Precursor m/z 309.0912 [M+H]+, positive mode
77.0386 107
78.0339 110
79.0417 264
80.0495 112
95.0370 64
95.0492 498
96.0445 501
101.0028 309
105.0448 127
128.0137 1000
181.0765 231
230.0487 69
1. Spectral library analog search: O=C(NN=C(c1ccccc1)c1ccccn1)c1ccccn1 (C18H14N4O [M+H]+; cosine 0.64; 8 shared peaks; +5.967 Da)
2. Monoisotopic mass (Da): 308.0829
3. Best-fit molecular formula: C17H13ClN4
4. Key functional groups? benzene ring; pyridine; aryl chloride
5. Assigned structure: Clc1ccc(NN=C(c2ccccc2)c2ccccn2)nc1
6. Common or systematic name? JIB 04
7. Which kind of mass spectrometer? Orbitrap ID-X
8. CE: 60% (normalized)
